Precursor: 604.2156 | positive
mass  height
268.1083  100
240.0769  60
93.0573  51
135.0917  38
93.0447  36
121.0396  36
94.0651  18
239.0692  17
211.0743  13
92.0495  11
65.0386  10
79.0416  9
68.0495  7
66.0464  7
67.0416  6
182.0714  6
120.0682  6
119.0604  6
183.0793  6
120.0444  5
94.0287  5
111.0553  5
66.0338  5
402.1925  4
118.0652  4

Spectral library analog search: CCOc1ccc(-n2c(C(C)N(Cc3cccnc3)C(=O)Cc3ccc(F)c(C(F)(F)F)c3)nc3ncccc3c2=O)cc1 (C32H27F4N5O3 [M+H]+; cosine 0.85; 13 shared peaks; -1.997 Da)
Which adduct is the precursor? [M+H]+
What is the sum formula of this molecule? C32H28F3N5O4
Which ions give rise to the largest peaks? 268.1083 C15H14N3O2+; 240.0769 C13H10N3O2+; 135.0917 C8H11N2+
Molecular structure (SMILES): CCOc1ccc(-n2c(C(C)N(Cc3cccnc3)C(=O)Cc3ccc(OC(F)(F)F)cc3)nc3ncccc3c2=O)cc1
MS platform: Orbitrap ID-X, MSn scans merged into one pseudo-MS2
Energy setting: NCE 20/30/40/60 merged
